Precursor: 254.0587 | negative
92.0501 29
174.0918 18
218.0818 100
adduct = [M+Cl]-
candidate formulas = C10H15F2NS (-0.1 ppm), C12H13NO3 (-1.1 ppm), C7H14ClN5O (+2.8 ppm); 5 CHNOPSFCl formulas within 5 ppm
formula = C12H13NO3
fragments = 218.0818 C12H12NO3-; 174.0918 C11H12NO-; 92.0501 C6H6N-
smiles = C1(C(=O)Nc2ccc(C(=O)O)cc2)CC1C
instrument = Orbitrap ID-X
collision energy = stepped or merged NCE 15/20/60
